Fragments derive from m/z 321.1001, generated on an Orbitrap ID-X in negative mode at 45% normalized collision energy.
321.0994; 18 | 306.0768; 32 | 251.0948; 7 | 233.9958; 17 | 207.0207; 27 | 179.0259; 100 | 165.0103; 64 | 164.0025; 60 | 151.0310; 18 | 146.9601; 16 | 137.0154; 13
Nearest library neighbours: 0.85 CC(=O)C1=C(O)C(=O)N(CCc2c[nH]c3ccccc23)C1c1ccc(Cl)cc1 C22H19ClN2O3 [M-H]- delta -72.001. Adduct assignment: [M-H]-. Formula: C16H19ClN2O3. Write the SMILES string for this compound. c1cc(C2C(C(C)=O)=C(O)C(=O)N2CCN(C)C)ccc1Cl.
